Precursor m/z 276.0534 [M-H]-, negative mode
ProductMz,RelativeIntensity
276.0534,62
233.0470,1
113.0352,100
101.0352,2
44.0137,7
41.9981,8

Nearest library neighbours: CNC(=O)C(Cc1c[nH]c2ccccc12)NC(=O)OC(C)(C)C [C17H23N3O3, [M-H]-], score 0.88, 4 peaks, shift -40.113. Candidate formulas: C8H12ClF4N3O (+0.6 ppm), C9H10F3N5S (-0.8 ppm), C7H13F2NO8 (-0.9 ppm), C7H17Cl2N3O4 (+3.8 ppm), C13H12ClN3O2 (-4.1 ppm); 21 CHNOPSFCl formulas within 5 ppm. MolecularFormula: C13H12ClN3O2. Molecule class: Azolidines / Imidazolidines. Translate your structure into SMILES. C1(=O)NC(Cc2c[nH]c3c(Cl)cccc23)C(=O)N1C. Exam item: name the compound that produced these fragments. Necrostatin 2. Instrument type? Orbitrap ID-X. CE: NCE 20%.
